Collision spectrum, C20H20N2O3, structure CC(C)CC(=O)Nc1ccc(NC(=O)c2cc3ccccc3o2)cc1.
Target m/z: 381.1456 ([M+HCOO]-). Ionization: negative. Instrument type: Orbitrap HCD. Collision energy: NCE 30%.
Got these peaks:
MZ, RA, annotation
44.9977, 6, 
117.0340, 9, C8H5O-
217.0972, 83, 
335.1391, 100, C20H19N2O3-
